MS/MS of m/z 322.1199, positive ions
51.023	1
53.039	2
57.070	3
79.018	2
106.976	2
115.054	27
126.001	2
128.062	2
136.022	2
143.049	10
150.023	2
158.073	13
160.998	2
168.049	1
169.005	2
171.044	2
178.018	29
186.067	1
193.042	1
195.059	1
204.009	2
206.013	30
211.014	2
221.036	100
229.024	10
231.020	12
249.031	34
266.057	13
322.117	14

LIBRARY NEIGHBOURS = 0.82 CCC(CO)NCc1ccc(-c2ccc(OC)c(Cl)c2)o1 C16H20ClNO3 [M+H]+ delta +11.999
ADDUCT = [M+H]+
NEUTRAL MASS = 321.1132
FORMULA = C17H20ClNO3
PRECURSOR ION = C17H21ClNO3+
NAME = 1-[5-(3-chloro-4-methoxyphenyl)furan-2-yl]-N-(tetrahydrofuran-2-ylmethyl)methanamine
SMILES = COc1ccc(-c2ccc(CNCC3CCCO3)o2)cc1Cl
INSTRUMENT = Orbitrap ID-X, MSn scans merged into one pseudo-MS2
COLLISION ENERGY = NCE 20/30/40/60 merged
